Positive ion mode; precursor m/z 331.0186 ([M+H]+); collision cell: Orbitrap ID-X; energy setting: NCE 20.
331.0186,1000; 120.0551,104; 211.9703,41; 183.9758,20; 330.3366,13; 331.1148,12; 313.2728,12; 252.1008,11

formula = C14H11BrN4O
smiles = Cc1ccc(NC(=O)c2ccc3nccn3n2)c(Br)c1
